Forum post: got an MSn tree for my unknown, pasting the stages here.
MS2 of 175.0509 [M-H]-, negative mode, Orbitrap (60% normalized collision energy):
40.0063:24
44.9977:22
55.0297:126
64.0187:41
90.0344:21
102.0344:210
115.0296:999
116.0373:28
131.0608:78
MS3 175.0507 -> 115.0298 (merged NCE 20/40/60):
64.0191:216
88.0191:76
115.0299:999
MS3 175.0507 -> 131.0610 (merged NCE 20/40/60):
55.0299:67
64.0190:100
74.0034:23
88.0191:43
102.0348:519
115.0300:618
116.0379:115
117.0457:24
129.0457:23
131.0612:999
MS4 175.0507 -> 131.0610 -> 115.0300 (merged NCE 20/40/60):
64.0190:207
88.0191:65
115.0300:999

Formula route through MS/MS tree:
C9H7N2O2- -(C2H4O2)-> C7H3N2-
C9H7N2O2- -(CO2)-> C8H7N2- -(CH4)-> C7H3N2-
Predicted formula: C9H8N2O2. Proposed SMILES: Cn1nc2ccccc2c1C(=O)O.
